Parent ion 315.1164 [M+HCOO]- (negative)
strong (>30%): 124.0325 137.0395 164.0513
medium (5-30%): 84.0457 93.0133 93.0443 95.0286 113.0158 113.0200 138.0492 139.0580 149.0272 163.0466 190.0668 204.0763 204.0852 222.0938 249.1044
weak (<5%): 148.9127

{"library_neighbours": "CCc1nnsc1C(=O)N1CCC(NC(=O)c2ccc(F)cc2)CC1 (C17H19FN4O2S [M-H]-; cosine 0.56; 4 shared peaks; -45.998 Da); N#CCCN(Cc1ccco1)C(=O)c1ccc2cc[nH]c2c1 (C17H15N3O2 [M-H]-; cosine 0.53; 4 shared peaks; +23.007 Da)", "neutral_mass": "270.1180", "candidate_formulas": "C13H16F2N2O2 (+0.8 ppm), C19H14N2 (+9.3 ppm), C11H15F5N2 (+9.8 ppm); 21 CHNOPSFCl formulas within 10 ppm", "formula": "C13H16F2N2O2", "smiles": "CC(NC(=O)C1CC(O)CN1)c1ccc(F)cc1F", "name": "N-[1-(2,4-difluorophenyl)ethyl]-4-hydroxypyrrolidine-2-carboxamide", "instrument": "Bruker timsTOF Pro 2", "collision_energy": "40 eV", "ccs": "168.2"}
